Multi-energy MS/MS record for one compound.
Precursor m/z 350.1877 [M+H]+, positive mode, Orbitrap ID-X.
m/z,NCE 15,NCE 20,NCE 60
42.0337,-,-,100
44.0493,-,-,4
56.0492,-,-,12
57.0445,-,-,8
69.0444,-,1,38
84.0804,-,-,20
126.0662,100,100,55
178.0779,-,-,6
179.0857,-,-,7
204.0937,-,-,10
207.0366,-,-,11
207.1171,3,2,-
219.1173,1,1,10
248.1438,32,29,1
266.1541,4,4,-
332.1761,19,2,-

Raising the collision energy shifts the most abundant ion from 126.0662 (C5H8N3O+) to 42.0337 (C2H4N+).
1. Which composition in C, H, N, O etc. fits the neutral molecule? C21H23N3O2
2. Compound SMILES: Cc1noc(CN2CCC(O)(c3ccc(-c4ccccc4)cc3)CC2)n1
3. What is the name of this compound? 4-{[1,1'-biphenyl]-4-yl}-1-[(3-methyl-1,2,4-oxadiazol-5-yl)methyl]piperidin-4-ol
